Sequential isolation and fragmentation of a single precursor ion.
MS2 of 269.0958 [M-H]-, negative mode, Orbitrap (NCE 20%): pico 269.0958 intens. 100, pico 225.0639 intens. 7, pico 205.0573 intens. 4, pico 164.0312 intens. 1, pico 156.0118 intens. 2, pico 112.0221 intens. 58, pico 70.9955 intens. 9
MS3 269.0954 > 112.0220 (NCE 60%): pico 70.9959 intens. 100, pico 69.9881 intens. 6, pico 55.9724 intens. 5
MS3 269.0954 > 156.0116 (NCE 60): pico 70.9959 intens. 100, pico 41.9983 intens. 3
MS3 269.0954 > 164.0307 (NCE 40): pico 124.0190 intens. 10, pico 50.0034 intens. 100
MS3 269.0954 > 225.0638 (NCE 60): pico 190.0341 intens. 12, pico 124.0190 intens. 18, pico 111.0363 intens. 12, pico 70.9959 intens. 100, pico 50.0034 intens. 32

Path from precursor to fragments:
C12H17N2O3S- -(C7H11NO3)-> C5H6NS-
Candidate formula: C12H18N2O3S
Structure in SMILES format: Cc1nc(C)c(C(=O)NC(C)(C(=O)O)C(C)C)s1
